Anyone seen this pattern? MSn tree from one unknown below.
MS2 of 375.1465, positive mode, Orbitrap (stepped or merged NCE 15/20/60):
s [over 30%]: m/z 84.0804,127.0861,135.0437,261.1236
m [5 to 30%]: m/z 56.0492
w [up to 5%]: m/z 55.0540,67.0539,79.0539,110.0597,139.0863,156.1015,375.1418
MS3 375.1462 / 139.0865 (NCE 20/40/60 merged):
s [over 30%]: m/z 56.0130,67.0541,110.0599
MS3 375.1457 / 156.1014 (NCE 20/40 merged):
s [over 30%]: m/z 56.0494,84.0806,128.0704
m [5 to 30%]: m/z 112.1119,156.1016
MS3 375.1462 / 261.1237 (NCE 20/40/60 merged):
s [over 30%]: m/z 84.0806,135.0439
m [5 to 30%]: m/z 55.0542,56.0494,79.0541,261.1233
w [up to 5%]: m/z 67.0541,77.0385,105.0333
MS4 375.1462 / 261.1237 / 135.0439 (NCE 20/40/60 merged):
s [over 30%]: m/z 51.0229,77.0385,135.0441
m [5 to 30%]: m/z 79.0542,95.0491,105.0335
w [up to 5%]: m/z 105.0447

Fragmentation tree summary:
C18H20FN4O4+, minus C11H9FN2O3 gives C7H11N2O+
C18H20FN4O4+, minus C4H3FN2O gives C14H17N2O3+, minus C6H10N2O gives C8H7O2+
- What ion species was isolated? [M+H]+
- Top-ranked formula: C18H19FN4O4
- Annotated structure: O=C(NCc1ccc2c(c1)OCO2)N1CCCC(Oc2ncc(F)cn2)C1
